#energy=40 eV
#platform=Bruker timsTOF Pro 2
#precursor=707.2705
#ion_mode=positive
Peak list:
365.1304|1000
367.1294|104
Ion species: [2M+Na]+. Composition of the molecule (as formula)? C19H22N2O2S. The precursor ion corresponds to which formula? C38H44N4NaO4S2+.
